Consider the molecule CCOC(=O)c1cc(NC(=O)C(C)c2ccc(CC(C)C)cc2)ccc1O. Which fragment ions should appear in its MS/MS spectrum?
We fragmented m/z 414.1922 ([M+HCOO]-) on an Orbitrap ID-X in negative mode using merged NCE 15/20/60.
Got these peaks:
(368.1851,100.0)  (322.1435,8.0)  (296.1634,10.2)  (134.0235,14.3)
(133.0158,9.7)  (107.0367,21.3)  (106.0288,9.9)  (44.9976,28.4)
